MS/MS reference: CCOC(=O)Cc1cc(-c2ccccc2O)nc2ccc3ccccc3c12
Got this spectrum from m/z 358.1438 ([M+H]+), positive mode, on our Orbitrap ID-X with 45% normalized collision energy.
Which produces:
peak_mz: 330.113, 284.107, 312.102, 358.144, 286.123, 285.115
Height: 999, 186, 121, 100, 83, 31
ann: C21H16NO3+, C20H14NO+, C21H14NO2+, C23H20NO3+, C20H16NO+, C20H15NO+
